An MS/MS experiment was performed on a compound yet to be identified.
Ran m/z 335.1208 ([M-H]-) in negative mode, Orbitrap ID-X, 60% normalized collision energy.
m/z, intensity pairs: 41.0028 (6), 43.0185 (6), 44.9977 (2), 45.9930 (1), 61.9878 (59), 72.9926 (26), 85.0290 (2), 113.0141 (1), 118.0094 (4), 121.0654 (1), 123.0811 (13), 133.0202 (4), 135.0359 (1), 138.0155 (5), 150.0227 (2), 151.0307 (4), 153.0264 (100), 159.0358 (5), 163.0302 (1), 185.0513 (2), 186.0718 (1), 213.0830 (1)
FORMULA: C17H18F2N2O3
SMILES: N#Cc1cc(F)c(N2CCC(C3CCC(C(=O)O)O3)CC2)c(F)c1
